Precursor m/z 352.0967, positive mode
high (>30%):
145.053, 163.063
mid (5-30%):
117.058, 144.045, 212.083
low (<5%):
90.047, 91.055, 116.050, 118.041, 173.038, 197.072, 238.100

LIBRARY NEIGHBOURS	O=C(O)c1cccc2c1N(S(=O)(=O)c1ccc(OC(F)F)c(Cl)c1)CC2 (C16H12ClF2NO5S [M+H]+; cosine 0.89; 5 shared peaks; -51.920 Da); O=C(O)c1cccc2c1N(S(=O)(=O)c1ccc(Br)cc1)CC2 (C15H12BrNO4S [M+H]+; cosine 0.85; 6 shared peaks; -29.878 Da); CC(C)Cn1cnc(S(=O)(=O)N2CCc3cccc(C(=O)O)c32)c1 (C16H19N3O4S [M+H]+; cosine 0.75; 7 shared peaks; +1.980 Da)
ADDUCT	[M+H]+
NEUTRAL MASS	351.0889
FORMULA	C15H17N3O5S
FRAGMENTS	163.063 C9H9NO2+, 145.053 C9H7NO+, 117.058 C8H7N+
SMILES	COCCn1cc(S(=O)(=O)N2CCc3cccc(C(=O)O)c32)cn1
INSTRUMENT	Bruker timsTOF Pro 2
COLLISION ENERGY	40 eV
CCS	166.5
